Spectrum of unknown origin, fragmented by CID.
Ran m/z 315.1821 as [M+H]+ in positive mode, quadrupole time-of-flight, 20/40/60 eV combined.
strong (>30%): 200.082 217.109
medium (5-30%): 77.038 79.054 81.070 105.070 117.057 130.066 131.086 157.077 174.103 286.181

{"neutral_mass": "314.1743", "precursor_ion": "C17H23N4O2+", "fragments": "286.181 C16H22N4O+, 217.109 C11H13N4O+, 200.082 C11H10N3O+, 81.070 C6H9+, 79.054 C6H7+", "diagnostic_ions": "77.038 = phenyl", "formula": "C17H22N4O2", "rdbe": "9", "groups": "alcohol, urea, benzene ring, pyrazole", "smiles": "Cc1cn(-c2ccccc2)nc1NC(=O)NC(CCO)C1CC1"}
